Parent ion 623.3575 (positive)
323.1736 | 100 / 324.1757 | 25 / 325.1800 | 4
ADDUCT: [2M+Na]+
FORMULA: C18H24N2O2
INSTRUMENT: Bruker timsTOF Pro 2
COLLISION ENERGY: 20 eV
CCS: 253.8
